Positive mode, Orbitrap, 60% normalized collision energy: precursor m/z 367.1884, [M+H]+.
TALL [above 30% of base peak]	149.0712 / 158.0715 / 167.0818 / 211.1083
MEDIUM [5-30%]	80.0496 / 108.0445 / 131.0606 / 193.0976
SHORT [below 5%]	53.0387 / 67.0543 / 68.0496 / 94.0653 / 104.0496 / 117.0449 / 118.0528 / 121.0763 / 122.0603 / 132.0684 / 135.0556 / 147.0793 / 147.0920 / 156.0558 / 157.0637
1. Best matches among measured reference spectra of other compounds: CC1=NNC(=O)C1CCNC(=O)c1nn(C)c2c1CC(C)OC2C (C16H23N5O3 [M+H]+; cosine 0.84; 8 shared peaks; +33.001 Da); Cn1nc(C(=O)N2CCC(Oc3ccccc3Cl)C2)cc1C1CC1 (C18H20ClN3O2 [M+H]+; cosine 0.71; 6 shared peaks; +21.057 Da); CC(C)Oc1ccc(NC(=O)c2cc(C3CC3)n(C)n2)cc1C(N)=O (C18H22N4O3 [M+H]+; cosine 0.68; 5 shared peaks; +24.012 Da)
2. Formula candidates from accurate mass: C14H25F3N6S (-0.6 ppm), C18H35ClOS2 (-1.8 ppm), C19H22N6O2 (+1.9 ppm), C17H32FO3PS (+4.8 ppm), C21H28F2OS (-4.8 ppm); 34 CHNOPSFCl formulas within 5 ppm
3. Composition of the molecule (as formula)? C19H22N6O2
4. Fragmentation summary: 193.0976 C10H13N2O2+, 167.0818 C8H11N2O2+, 158.0715 C9H8N3+, 149.0712 C8H9N2O+, 131.0606 C8H7N2+, 108.0445 C6H6NO+, 94.0653 C6H8N+, 80.0496 C5H6N+
5. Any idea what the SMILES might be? CC1Cc2c(C(=O)NCc3cccnc3-n3ccnc3)nn(C)c2C(C)O1
